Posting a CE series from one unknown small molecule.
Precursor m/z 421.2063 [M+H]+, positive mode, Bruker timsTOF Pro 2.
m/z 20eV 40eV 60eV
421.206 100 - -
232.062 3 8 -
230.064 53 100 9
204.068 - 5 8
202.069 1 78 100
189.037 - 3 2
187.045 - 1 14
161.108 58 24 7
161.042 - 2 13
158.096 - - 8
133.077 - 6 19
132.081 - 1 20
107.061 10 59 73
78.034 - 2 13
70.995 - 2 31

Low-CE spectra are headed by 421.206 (C24H29N4OS+); high-CE spectra are headed by 202.069 (C12H12NS+).
Write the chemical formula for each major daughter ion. 230.064 C13H12NOS+; 202.069 C12H12NS+; 187.045 C11H9NS+; 161.108 C10H13N2+; 133.077 C8H9N2+; 132.081 C9H10N+; 107.061 C6H7N2+; 78.034 C5H4N+
What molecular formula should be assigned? C24H28N4OS
Please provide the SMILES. Cc1ccc(-c2nc(C)c(C(=O)N(C)C3CCN(c4ccccn4)CC3)s2)c(C)c1
